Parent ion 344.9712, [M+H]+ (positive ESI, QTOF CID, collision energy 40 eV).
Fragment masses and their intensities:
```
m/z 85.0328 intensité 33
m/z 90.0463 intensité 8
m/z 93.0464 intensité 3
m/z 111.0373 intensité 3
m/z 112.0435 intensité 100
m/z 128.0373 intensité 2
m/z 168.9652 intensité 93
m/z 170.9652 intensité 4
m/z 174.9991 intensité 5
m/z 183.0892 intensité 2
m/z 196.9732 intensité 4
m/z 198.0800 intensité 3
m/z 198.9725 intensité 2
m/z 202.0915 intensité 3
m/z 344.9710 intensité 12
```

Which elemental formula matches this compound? C12H10BrFN2O2S. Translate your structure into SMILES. Cc1cc(Br)cc(S(=O)(=O)Nc2ccncc2F)c1.
